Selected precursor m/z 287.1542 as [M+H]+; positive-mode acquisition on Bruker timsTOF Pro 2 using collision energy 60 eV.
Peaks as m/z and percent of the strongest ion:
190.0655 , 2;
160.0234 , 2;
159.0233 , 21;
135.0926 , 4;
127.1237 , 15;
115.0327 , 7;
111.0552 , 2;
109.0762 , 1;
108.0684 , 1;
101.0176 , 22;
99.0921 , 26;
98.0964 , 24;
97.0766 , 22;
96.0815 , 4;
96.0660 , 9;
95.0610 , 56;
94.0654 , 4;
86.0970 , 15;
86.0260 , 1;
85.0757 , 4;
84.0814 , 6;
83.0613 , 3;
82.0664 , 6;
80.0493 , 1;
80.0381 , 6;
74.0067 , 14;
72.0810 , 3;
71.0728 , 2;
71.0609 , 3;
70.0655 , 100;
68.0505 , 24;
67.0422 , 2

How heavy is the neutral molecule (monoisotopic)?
286.1463
Formula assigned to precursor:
C12H23N4O2S+
Main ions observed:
159.0233 C5H7N2O2S+, 101.0176 C3H5N2S+, 99.0921 C5H11N2+, 98.0964 C6H12N+, 97.0766 C5H9N2+, 95.0610 C5H7N2+, 70.0655 C4H8N+, 68.0505 C4H6N+
Peak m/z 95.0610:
C5H7N2+
Loss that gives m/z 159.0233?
C7H16N2
Any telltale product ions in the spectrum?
70.0655 = pyrrolinium (proline/pyrrolidine immonium)
Which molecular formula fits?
C12H22N4O2S
Double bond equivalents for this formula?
4
Annotated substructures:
secondary amine; sulfonamide; pyrrolidine; imidazole
Translate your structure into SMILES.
CCCN(C1CCNC1)S(=O)(=O)c1cn(C)c(C)n1
What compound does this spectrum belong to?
1,2-dimethyl-N-propyl-N-(pyrrolidin-3-yl)-1H-imidazole-4-sulfonamide
